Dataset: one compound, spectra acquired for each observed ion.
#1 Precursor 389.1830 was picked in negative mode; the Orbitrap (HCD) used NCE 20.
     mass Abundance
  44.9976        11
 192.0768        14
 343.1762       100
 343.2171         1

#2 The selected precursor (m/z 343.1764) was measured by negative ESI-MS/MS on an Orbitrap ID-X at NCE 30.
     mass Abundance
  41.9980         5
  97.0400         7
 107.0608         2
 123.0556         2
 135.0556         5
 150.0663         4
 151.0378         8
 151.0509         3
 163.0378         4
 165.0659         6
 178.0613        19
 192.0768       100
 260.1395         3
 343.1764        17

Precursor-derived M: 344.1848 from 389.1830 as [M+HCOO]-; 344.1837 from 343.1764 as [M-H]-.
Formula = C18H24N4O3
Fragments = from the [M+HCOO]- precursor, 343.1762 C18H23N4O3-
Smiles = CCc1noc2nc(C)n(CC(=O)NCCC3=CCCCC3)c(=O)c12
